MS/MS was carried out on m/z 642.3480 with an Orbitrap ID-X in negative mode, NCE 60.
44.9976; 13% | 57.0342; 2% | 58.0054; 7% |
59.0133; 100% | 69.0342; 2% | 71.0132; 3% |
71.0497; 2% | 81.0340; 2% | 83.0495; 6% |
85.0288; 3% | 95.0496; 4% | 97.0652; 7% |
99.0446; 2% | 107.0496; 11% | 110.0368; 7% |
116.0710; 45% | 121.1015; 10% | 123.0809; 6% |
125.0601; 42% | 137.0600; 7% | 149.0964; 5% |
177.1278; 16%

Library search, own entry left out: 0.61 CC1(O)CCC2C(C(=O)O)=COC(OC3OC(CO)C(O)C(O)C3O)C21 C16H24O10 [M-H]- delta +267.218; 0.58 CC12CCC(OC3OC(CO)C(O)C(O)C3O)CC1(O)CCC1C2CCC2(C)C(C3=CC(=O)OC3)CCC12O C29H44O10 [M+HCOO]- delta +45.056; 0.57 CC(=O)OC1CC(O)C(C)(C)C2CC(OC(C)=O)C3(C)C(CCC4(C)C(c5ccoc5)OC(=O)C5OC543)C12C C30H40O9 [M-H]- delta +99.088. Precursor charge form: [M+HCOO]-. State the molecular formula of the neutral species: C31H51NO10. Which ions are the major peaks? 125.0601 C7H9O2-; 116.0710 C5H10NO2-; 97.0652 C6H9O-; 59.0133 C2H3O2-; 44.9976 CHO2-. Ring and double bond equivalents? 7. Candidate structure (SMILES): CCC1OC(=O)CC(O)C(C)C(OC2OC(C)C(O)C(N(C)C)C2O)C(CC=O)CC(C)C(=O)C=CC(C)=CC1CO. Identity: Mycaminosyltylonolide.
